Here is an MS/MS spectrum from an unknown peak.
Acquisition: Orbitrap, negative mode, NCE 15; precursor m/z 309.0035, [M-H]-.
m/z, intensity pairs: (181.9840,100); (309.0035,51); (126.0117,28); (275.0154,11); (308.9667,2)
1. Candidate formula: C14H12Cl2N2S
2. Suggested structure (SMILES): S=C(NCc1cccc(Cl)c1)Nc1ccc(Cl)cc1
